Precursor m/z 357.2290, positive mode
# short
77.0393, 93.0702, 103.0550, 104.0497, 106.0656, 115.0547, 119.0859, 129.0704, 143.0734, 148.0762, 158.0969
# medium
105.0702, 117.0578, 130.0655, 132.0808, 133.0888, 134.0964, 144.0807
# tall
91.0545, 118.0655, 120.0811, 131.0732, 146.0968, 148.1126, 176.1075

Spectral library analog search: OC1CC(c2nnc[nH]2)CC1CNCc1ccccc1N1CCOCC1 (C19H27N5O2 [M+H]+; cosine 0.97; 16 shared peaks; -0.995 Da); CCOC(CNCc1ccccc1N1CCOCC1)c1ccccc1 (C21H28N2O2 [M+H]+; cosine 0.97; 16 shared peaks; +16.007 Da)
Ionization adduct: [M+H]+
What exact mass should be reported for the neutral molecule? 356.2212
Predicted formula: C20H28N4O2
Structure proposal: OC1CC(Cn2cccn2)CC1NCc1ccccc1N1CCOCC1
Structure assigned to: rac-(1R,2R)-2-({[2-(morpholin-4-yl)phenyl]methyl}amino)-4-[(1H-pyrazol-1-yl)methyl]cyclopentan-1-ol
MS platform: Bruker timsTOF Pro 2
Collision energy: 60 eV
CCS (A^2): 179.8
